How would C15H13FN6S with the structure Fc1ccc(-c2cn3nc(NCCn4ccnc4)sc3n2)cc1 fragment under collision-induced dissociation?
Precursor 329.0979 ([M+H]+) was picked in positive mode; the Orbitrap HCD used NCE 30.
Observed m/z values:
{(69.045 100) (71.990 49) (82.052 72) (135.048 12) (135.066 9) (136.074 15) (137.082 89) (140.028 5) (189.070 64) (193.023 15) (194.031 11) (195.039 6) (202.077 29) (261.060 78) (270.115 5) (329.098 21)}
